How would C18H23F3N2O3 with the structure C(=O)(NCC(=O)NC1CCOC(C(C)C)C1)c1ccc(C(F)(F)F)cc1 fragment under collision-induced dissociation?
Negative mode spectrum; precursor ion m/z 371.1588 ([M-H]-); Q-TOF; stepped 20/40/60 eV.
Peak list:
msms <- data.frame(mz = c(130.0667, 145.0279, 182.9888, 197.1231, 197.1320, 202.0476, 228.0276, 326.1060, 371.1592),
  intensity = c(5, 34, 4, 3, 5, 3, 8, 3, 100),
  ann = c("C9H8N-", "C7H4F3-", NA, NA, NA, NA, "C10H5F3NO2-", NA, "C18H22F3N2O3-"))
Collision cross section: 192.9
